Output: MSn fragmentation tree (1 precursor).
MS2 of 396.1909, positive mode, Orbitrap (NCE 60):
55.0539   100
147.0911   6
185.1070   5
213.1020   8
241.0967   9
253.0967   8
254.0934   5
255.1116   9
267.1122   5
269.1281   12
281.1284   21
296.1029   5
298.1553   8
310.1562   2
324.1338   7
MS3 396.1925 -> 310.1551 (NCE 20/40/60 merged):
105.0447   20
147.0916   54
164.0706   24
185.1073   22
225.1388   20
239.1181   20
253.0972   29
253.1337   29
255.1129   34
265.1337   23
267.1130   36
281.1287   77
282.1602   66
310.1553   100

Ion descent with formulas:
C22H26N3O4+ -(C4H6O2)-> C18H20N3O2+
1. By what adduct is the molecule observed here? [M+H]+
2. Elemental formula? C22H25N3O4
3. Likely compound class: Organoheterocyclic compounds > Pyridines and derivatives > Phenylpyridines
4. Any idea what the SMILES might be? c12c(C3CCCNC3)cc(-c3c(O)cccc3OCC3CC3)nc1NC(=O)OC2
